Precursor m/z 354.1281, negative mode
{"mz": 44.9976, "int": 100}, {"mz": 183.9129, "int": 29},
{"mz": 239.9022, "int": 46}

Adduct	[M+HCOO]-
Candidate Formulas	C18H19N3S (-0.2 ppm), C10H20F5N3S (+0.3 ppm), C14H22ClF2NO2 (-2.6 ppm), C15H20FN3OS (-3.9 ppm), C9H19F4N3O4 (-4.1 ppm); 16 CHNOPSFCl formulas within 5 ppm
Formula	C18H19N3S
Precursor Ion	C19H20N3O2S-
Smiles	c1ccc2c(c1)CSc1ccccc1C2CNC1=NCCN1
Instrument	Orbitrap ID-X
Collision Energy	stepped or merged NCE 15/20/60
